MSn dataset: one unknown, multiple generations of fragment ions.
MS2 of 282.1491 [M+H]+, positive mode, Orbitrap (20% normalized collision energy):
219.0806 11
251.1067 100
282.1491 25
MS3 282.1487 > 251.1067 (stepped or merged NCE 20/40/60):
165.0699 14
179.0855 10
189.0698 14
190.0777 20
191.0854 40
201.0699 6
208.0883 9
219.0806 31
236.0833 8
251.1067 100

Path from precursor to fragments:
C18H20NO2+ -(CH5N)-> C17H15O2+
FORMULA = C18H19NO2
SMILES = COc1cc2c3c(c1O)-c1ccccc1CC3N(C)CC2
NAME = (-)-Lirinidine
